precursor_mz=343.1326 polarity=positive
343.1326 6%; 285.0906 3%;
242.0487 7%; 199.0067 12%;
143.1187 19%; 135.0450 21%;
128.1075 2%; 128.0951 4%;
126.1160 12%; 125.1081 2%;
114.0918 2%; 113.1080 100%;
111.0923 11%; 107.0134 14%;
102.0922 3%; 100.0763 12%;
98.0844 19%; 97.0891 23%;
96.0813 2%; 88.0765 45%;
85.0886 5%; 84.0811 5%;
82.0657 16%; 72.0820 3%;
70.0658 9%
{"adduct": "[M+H]+", "formula": "C15H22N2O5S", "precursor_ion": "C15H23N2O5S+", "fragments": "143.1187 C7H15N2O+, 135.0450 C8H7O2+, 113.1080 C6H13N2+, 107.0134 C6H3O2+, 98.0844 C5H10N2+, 97.0891 C6H11N+, 88.0765 C4H10NO+, 82.0657 C5H8N+", "rdbe": "6", "groups": "alcohol; tertiary amine; sulfonamide; benzene ring; piperazine", "smiles": "CC1CN(CCO)CCN1S(=O)(=O)c1cccc2c1OCCO2", "instrument": "Bruker timsTOF Pro 2", "collision_energy": "40 eV", "ccs": "177.2"}
